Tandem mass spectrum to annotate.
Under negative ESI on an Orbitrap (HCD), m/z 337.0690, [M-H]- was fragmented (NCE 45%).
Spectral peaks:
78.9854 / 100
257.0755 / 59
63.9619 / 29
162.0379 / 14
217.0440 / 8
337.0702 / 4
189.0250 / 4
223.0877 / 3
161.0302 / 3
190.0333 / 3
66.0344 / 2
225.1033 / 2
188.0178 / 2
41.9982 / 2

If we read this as [M-H]-, the neutral should be 337.0690 + 1.0073 = 338.0763 Da.
56 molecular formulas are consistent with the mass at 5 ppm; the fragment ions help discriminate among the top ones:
C7H20ClFN6O2S2 +0.3 ppm, 96%
C15H18N2O3S2 +1.2 ppm, 100%
C10H13F3N6O2S -3.0 ppm, 100%
Fragment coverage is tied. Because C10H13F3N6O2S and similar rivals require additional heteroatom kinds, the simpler C15H18N2O3S2 is chosen (+1.2 ppm; RDBE 8).
Explaining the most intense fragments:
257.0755 C14H13N2OS-, loss of CH4O2S
217.0440 C11H9N2OS-, loss of C4H8O2S
162.0379 C9H8NS-, loss of C6H9NO3S
78.9854 CH3O2S-, loss of C14H14N2OS
63.9619 O2S-, loss of C15H17N2OS
Annotated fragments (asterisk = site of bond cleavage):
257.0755 *C1CCN(C(=O)c2c[nH]cc2-c2ccc(C)s2)C1
162.0379 *c1c[nH]cc1-c1ccc(C)s1
78.9854 *S(C)(=O)=O
This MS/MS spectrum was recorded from Cc1ccc(-c2c[nH]cc2C(=O)N2CCC(S(C)(=O)=O)C2)s1, which has the formula C15H18N2O3S2.
